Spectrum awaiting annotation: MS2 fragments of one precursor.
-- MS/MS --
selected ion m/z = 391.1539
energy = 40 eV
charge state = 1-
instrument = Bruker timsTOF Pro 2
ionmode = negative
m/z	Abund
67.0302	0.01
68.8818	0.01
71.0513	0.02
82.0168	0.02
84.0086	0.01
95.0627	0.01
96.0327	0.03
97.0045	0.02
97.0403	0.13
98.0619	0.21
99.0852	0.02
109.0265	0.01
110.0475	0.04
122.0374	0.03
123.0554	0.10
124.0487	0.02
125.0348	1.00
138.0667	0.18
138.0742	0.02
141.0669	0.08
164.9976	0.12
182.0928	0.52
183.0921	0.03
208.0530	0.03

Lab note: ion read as [M-H]-, so M = 391.1539 + 1.0073 = 392.1612 Da.
How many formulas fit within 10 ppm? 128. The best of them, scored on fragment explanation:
C18H25N4O4P -0.4 ppm, 91%
C19H25ClN4O3 -0.9 ppm, 90%
C17H21FN6O4 +0.9 ppm, 91%
C13H26ClN8O2P +1.8 ppm, 91%
Coverage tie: C19H25ClN4O3 and C18H25N4O4P. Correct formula C19H25ClN4O3, mass error -0.9 ppm, RDBE 9.
Identify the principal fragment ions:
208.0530 C11H11ClNO-, loss of C8H13N3O2
182.0928 C8H12N3O2-, loss of C11H12ClNO
141.0669 C6H9N2O2-, loss of C13H15ClN2O
138.0667 C6H8N3O-, loss of C13H16ClNO2
125.0348 C5H5N2O2-, loss of C14H19ClN2O
123.0554 C6H7N2O-, loss of C13H17ClN2O2
97.0403 C4H5N2O-, loss of C15H19ClN2O2
Compound: Cc1noc(C2CN(C(=O)NC(c3ccccc3Cl)C(C)C)CC(C)O2)n1; Formula: C19H25ClN4O3
